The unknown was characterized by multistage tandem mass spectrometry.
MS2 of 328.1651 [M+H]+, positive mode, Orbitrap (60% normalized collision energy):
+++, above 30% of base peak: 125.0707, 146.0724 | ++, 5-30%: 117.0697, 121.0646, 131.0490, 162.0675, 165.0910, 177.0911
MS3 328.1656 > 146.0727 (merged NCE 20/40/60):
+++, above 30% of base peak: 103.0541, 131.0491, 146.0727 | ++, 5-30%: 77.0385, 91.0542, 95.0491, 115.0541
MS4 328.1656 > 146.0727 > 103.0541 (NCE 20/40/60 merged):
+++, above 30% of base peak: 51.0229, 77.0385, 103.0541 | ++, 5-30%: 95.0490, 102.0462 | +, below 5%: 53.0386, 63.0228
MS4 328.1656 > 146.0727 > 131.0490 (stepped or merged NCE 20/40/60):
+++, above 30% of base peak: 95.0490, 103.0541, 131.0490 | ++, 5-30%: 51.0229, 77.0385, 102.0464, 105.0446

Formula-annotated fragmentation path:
C18H22N3O3+ -(C8H12N3O2)-> C10H10O+ -(C2H3O)-> C8H7+
C18H22N3O3+ -(C8H12N3O2)-> C10H10O+ -(CH3)-> C9H7O+
{"formula": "C18H21N3O3", "smiles": "COc1cc2c(cc1OC)CN(C(=O)c1nc(C)cc(C)n1)CC2"}
